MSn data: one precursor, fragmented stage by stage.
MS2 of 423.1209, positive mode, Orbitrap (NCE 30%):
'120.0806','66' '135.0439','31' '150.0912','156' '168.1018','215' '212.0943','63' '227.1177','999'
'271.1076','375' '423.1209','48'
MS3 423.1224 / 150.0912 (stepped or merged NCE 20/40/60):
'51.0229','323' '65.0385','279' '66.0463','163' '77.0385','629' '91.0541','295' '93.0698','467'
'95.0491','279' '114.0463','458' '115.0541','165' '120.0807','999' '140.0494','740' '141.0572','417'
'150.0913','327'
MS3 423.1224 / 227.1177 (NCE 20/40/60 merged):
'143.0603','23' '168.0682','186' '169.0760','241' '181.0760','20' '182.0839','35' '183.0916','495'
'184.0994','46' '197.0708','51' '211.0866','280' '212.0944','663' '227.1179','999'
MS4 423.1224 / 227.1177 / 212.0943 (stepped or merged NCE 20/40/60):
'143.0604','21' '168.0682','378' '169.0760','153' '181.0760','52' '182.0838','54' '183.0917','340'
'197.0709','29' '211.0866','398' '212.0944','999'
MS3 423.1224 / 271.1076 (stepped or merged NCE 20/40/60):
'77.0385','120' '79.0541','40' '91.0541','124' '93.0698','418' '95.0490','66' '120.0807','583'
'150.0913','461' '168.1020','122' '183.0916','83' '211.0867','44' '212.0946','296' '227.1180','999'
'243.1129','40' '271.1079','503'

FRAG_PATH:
C22H20ClN4O3+, minus C13H8ClN3O2 gives C9H12NO+
C22H20ClN4O3+, minus C8H5ClN2O2 gives C14H15N2O+, minus CH3 gives C13H12N2O+
Adduct	[M+H]+
Formula	C22H19ClN4O3
Smiles	COc1c(C)cnc(Cn2cccc(-c3nc(-c4ccccc4Cl)no3)c2=O)c1C
